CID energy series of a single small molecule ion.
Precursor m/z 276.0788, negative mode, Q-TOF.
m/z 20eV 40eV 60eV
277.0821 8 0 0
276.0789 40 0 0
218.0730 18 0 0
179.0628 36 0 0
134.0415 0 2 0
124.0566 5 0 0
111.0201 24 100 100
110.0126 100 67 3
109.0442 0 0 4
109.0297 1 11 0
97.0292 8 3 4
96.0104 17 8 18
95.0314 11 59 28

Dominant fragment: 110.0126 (C4H2N2O2-) at low energy, 111.0201 (C4H3N2O2-) at high energy.
1. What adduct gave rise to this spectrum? [M-H]-
2. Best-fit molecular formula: C13H12FN3O3
3. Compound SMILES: c1cc(=O)n(CC(=O)NCc2cccc(F)c2)[nH]c1=O
